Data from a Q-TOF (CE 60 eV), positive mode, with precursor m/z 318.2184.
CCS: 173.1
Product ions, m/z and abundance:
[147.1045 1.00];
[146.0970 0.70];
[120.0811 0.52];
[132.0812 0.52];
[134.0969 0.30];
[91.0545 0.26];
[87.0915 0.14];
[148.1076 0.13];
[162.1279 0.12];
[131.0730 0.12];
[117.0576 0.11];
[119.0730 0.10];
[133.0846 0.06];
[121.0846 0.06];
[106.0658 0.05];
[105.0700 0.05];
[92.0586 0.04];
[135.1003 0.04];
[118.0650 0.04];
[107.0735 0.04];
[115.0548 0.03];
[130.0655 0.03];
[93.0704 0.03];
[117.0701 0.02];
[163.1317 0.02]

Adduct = [M+H]+
Formula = C18H27N3O2
Smiles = CC(=O)N1CCN(C(=O)CNc2c(C)cccc2C(C)C)CC1
